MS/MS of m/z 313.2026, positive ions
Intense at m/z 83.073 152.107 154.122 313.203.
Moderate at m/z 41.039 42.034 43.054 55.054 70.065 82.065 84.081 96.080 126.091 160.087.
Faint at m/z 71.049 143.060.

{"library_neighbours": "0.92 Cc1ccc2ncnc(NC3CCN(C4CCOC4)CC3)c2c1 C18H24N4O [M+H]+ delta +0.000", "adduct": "[M+NH4]+", "formula": "C18H21N3O", "precursor_ion": "C18H25N4O+", "groups": "amide; aniline nitrogen; benzene ring", "smiles": "CCc1[nH]ccc1C(=O)N1CCN(C2CC2)c2ccccc21", "instrument": "Orbitrap ID-X, MSn scans merged into one pseudo-MS2", "collision_energy": "merged NCE 20/40/45/60"}
